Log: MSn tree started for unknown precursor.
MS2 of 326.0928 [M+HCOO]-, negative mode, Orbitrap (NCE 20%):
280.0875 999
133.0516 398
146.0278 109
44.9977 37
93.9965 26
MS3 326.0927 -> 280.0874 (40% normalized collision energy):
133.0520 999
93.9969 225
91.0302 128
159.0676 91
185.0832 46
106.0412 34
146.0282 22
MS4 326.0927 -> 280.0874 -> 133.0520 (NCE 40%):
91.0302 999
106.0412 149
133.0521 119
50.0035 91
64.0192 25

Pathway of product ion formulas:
C12H16N5O4S- -(CH2O2)-> C11H14N5O2S- -(C5H9NO2S)-> C6H5N4-
1. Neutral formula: C11H15N5O2S
2. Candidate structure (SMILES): CS(=O)(=O)NC1CC(Nc2ncnc3[nH]ccc23)C1
